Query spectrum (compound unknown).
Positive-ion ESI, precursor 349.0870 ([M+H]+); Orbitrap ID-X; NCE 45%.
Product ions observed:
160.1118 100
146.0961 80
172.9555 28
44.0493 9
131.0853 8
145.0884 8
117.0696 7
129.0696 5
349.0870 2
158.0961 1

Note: [M+H]+ assumed; M = 349.0870 - 1.0073 = 348.0797 Da.
The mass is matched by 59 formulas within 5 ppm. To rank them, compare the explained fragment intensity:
C18H18Cl2N2O +0.3 ppm, 100%
C9H14ClFN10S +0.3 ppm, 100%
C12H15F2N4O4P -0.5 ppm, 100%
Parsimony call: C18H18Cl2N2O (+0.3 ppm, RDBE 10) beats C9H14ClFN10S, which covers the fragments equally but needs more heteroatom kinds.
Observed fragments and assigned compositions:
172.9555 C7H3Cl2O+, loss of C11H16N2
160.1118 C11H14N+, loss of C7H5Cl2NO
146.0961 C10H12N+, loss of C8H7Cl2NO
145.0884 C10H11N+, loss of C8H8Cl2NO
131.0853 C10H11+, loss of C8H8Cl2N2O
117.0696 C9H9+, loss of C9H10Cl2N2O
44.0493 C2H6N+, loss of C16H13Cl2NO
Fragments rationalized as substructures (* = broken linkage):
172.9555 *C(=O)c1ccc(Cl)c(Cl)c1
160.1118 *CC1c2ccccc2CCN1C
146.0961 *C1c2ccccc2CCN1C
145.0884 *C1c2ccccc2CCN1C
Annotated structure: BPR1M97 (C18H18Cl2N2O), CN1CCc2ccccc2C1CNC(=O)c1ccc(Cl)c(Cl)c1
